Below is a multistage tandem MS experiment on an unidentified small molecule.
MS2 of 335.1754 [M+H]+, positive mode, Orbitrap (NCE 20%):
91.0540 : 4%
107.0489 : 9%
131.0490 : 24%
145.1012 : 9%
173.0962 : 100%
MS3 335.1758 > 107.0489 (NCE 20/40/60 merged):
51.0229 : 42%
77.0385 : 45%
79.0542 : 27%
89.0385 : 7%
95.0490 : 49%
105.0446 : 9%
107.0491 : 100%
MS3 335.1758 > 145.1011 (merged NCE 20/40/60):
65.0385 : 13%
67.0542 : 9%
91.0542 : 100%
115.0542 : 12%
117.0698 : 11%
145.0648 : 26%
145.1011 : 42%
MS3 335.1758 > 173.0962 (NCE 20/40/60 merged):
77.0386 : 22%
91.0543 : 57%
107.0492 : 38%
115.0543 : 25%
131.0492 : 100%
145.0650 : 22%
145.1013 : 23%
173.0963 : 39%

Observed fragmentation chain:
C21H23N2O2+ -(C14H16N2O)-> C7H7O+
C21H23N2O2+ -(C10H10N2O2)-> C11H13+
C21H23N2O2+ -(C9H10N2O)-> C12H13O+
- Assigned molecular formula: C21H22N2O2
- Structure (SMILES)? N#Cc1ccc(OCCNC2CC3(CCC3)Oc3ccccc32)cc1
